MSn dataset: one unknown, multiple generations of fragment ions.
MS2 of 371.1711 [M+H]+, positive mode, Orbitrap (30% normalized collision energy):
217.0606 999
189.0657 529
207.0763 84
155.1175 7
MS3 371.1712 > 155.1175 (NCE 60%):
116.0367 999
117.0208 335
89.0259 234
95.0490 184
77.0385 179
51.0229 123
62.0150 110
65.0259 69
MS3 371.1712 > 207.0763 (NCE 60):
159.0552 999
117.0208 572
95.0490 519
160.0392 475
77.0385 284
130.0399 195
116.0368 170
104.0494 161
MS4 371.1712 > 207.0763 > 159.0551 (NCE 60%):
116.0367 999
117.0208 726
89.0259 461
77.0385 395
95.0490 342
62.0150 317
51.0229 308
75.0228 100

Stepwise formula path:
C19H23N4O4+ -(C11H8N2O3)-> C8H15N2O+
Question: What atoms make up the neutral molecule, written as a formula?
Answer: C19H22N4O4
Question: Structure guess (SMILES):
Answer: COc1ccc2c(=O)n(CC(=O)N3CCN(C(=O)C4CC4)CC3)cnc2c1
